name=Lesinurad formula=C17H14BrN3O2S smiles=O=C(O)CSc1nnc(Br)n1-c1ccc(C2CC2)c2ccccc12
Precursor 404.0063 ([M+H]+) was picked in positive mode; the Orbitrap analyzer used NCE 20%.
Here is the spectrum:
MAJOR (30-100%): 404.0063 | MODERATE (5-30%): 279.0822,385.9956 | MINOR (0-5%): 215.0491
